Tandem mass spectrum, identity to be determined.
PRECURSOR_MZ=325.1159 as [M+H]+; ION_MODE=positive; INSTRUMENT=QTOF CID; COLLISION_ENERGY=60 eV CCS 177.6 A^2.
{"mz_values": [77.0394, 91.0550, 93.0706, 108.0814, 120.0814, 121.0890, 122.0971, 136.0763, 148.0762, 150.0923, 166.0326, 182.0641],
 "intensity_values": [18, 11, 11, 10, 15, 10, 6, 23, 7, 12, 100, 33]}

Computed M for [M+H]+: 325.1159 - 1.0073 = 324.1086
Of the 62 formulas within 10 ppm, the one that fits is C14H20N4OS2 (+2.4 ppm, RDBE 7).
The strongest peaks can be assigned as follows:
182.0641 C9H12NOS+, loss of C5H9N3S
166.0326 C8H8NOS+, loss of C6H13N3S
150.0923 C9H12NO+, loss of C5H9N3S2
136.0763 C8H10NO+, loss of C6H11N3S2
120.0814 C8H10N+, loss of C6H11N3OS2
Suggested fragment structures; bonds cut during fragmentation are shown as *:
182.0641 *SCc1ncc(C)c(OC)c1C
150.0923 *Cc1ncc(C)c(OC)c1C
136.0763 *c1ncc(C)c(OC)c1C
120.0814 *Cc1ncc(C)c(*)c1C
Verdict: 5-{[(4-methoxy-3,5-dimethylpyridin-2-yl)methyl]sulfanyl}-N-propyl-1,3,4-thiadiazol-2-amine, formula C14H20N4OS2, SMILES CCCNc1nnc(SCc2ncc(C)c(OC)c2C)s1.
